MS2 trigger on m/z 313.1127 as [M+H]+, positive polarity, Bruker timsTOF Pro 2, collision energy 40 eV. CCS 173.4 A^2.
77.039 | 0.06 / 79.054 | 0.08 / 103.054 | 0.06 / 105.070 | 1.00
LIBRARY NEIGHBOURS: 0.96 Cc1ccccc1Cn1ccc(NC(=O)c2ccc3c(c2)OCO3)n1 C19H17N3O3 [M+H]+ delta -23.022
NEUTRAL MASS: 312.1045
CANDIDATE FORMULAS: C10H15F3N4O4 (+2.8 ppm), C16H16N4OS (+3.0 ppm), C10H16ClF3N6 (-7.3 ppm), C9H13FN10S (+8.0 ppm); 48 CHNOPSFCl formulas within 10 ppm
FORMULA: C16H16N4OS
FRAGMENTS: 105.070 C8H9+; 79.054 C6H7+; 77.039 C6H5+
DIAGNOSTIC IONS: 77.039 = phenyl
GROUPS: benzene ring
SMILES: c1ccccc1-n1nnnc1CS(=O)Cc1cccc(C)c1
